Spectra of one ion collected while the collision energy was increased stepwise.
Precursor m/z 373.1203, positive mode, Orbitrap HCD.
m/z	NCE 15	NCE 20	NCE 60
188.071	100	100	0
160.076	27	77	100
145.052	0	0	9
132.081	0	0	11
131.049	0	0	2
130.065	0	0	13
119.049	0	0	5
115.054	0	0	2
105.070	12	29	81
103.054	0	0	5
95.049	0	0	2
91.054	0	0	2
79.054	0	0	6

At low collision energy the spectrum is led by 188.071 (C11H10NO2+); at high energy, 160.076 (C10H10NO+) takes over.
adduct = [M+H]+
fragments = 188.071 C11H10NO2+; 160.076 C10H10NO+; 132.081 C9H10N+; 130.065 C9H8N+; 105.070 C8H9+
formula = C19H20N2O4S
smiles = Cc1ccccc1CS(=O)(=O)NC(=O)CN1CCc2ccccc2C1=O
